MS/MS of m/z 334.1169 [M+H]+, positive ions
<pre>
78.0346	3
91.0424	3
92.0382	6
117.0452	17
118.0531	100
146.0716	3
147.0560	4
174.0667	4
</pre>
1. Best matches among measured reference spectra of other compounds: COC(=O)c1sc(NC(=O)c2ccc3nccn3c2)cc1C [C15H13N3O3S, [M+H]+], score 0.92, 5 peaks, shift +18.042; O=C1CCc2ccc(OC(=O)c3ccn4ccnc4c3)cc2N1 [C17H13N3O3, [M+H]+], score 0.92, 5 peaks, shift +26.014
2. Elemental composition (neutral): C17H14F3N3O
3. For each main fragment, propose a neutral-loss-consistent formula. 174.0667 C9H8N3O+, 147.0560 C8H7N2O+, 146.0716 C8H8N3+, 118.0531 C7H6N2+, 117.0452 C7H5N2+
4. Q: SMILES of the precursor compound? CN(C(=O)c1ccc2nccn2c1)C(c1ccccc1)C(F)(F)F
5. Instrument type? Bruker timsTOF Pro 2
6. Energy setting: 60 eV
7. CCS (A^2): 177.0
